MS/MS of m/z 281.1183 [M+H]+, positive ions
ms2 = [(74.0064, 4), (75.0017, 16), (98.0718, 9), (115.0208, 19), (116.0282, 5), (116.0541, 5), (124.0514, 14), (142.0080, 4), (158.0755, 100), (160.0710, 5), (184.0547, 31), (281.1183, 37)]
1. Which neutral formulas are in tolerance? C11H22ClN2O2P (+1.0 ppm), C11H16N6OS (+1.4 ppm), C8H17FN6O2S (-2.7 ppm), C16H18F2S (+4.6 ppm); 26 CHNOPSFCl formulas within 10 ppm
2. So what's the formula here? C11H16N6OS
3. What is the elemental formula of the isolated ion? C11H17N6OS+
4. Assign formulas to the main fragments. 184.0547 C7H10N3OS+, 158.0755 C6H12N3S+, 124.0514 C5H6N3O+
5. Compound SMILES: CC(C)Cc1nnc(NC(=O)Nc2cnn(C)c2)s1
6. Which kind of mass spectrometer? Bruker timsTOF Pro 2
7. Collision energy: stepped 20/40/60 eV
8. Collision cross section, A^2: 168.3
